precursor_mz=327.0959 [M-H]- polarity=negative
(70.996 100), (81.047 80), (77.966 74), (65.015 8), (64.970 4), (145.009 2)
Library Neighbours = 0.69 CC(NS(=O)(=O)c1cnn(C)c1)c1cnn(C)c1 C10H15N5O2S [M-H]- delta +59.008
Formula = C13H20N4O2S2
Precursor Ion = C13H19N4O2S2-
Fragments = 81.047 C4H5N2-; 77.966 NO2S-; 65.015 C3HN2-; 64.970 HO2S-
Smiles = Cn1cc(S(=O)(=O)NCCc2csc(C(C)(C)C)n2)cn1
Name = N-[2-(2-tert-butyl-1,3-thiazol-4-yl)ethyl]-1-methyl-1H-pyrazole-4-sulfonamide
Instrument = Bruker timsTOF Pro 2
Collision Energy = 60 eV
Ccs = 186.1
